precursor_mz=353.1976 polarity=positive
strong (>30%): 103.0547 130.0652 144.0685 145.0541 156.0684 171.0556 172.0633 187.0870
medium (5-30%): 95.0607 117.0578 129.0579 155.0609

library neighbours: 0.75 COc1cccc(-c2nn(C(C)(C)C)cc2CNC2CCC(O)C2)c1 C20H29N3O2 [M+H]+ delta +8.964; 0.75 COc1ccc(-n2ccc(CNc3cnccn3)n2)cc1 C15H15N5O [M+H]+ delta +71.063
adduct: [M+H]+
formula: C20H24N4O2
smiles: COc1cccc2c(NCC3CCCOC3c3ccnn3C)nccc12
instrument: Bruker timsTOF Pro 2
collision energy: 60 eV
ccs: 182.6
